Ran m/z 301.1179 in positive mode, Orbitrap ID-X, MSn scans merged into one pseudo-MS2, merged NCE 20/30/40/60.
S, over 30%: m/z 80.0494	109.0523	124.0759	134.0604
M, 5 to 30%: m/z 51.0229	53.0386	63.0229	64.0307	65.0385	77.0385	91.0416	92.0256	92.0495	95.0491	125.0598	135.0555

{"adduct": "[M+H]+", "formula": "C16H16N2O4", "smiles": "COc1ccc(C=NOC(=O)Nc2ccccc2OC)cc1"}
